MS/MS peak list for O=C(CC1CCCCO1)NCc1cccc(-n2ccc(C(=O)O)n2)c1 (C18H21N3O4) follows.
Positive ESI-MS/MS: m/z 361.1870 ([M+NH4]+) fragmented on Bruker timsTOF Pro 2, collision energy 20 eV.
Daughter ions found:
85.065 6 C5H9O+
200.082 8 C11H10N3O+
201.065 7 C11H9N2O2+
201.069 2
218.092 100 C11H12N3O2+
326.151 17 C18H20N3O3+
344.161 93 C18H22N3O4+
CCS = 273.4
